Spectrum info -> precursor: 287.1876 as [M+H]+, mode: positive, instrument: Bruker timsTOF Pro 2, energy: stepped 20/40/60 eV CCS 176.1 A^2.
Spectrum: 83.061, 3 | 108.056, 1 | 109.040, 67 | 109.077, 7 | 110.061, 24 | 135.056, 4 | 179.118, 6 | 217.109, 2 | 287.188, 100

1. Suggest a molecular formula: C16H22N4O
2. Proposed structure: N(C(=O)c1cc(C)n(C(CC)CC)n1)c1ccnc(C)c1
3. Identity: 5-methyl-N-(2-methylpyridin-4-yl)-1-(pentan-3-yl)-1H-pyrazole-3-carboxamide
